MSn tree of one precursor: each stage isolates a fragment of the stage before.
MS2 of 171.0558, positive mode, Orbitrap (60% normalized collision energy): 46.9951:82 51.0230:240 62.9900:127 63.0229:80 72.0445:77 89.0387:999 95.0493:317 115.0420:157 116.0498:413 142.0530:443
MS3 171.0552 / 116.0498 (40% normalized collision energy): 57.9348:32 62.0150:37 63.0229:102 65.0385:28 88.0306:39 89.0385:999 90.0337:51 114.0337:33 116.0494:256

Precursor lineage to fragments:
C10H7N2O+, minus C2HNO gives C8H6N+
{"adduct": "[M+H-H2O]+", "formula": "C10H8N2O2", "name": "1-phenyl-1H-pyrazole-3-carboxylic acid", "smiles": "O=C(O)c1ccn(-c2ccccc2)n1"}
